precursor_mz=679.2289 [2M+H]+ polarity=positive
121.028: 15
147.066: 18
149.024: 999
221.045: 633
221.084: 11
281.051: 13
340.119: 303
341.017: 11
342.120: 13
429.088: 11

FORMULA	C19H17NO5
SMILES	CC(OC(=O)c1ccc2c(c1)OCO2)C(=O)N1CCc2ccccc21
INSTRUMENT	Bruker timsTOF Pro 2
COLLISION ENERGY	stepped 20/40/60 eV
CCS	242.3
